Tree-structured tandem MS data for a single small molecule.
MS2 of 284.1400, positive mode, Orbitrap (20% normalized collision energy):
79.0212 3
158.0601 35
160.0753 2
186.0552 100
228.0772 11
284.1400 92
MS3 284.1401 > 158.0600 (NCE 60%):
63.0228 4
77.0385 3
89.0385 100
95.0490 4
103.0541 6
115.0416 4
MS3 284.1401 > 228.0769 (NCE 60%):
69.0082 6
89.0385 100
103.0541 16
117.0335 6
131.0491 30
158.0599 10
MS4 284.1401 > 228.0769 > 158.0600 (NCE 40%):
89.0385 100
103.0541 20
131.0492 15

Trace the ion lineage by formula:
C16H18N3O2+ -(C6H10N2O)-> C10H8NO+
C16H18N3O2+ -(C4H8)-> C12H10N3O2+ -(C2H2N2O)-> C10H8NO+
Question: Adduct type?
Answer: [M+H]+
Question: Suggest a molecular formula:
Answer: C16H17N3O2
Question: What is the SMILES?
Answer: CC(C)Cc1noc(-c2cc3ccccc3c(=O)n2C)n1
